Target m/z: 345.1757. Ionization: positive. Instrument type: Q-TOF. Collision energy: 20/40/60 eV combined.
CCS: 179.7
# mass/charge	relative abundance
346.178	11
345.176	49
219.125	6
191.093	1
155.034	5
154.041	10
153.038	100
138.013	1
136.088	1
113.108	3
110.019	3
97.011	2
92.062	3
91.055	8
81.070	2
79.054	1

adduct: [M+H]+
precursor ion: C18H25N4OS+
fragments: 219.125 C11H15N4O+; 153.038 C8H9OS+; 110.019 C6H6S+
formula: C18H24N4OS
rdbe: 9
smiles: N1(c2ccc(C)nn2)CCCN(C(=O)c2cc(CC)c(C)s2)CC1
